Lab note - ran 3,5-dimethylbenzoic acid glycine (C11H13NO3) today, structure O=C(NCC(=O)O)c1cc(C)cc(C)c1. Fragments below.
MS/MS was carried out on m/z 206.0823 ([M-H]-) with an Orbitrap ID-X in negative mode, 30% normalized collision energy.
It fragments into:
| 56.0137 | 4 | (C2H2NO-)
| 105.0706 | 65 | (C8H9-)
| 106.0657 | 5 | (C7H8N-)
| 160.0765 | 22 | (C10H10NO-)
| 162.0922 | 100 | (C10H12NO-)
| 206.0822 | 16 | (C11H12NO3-)
